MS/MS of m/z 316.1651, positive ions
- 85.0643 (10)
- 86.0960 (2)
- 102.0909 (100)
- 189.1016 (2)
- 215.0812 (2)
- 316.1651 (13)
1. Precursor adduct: [M+H]+
2. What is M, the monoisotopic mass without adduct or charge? 315.1583
3. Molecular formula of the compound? C17H21N3O3
4. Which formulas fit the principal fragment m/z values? 102.0909 C5H12NO+; 85.0643 C5H9O+
5. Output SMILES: O=C(NCC1CCCO1)Nc1cc2c3c(c1)CCN3C(=O)CC2
6. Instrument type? Orbitrap ID-X
7. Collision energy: 20% (normalized)
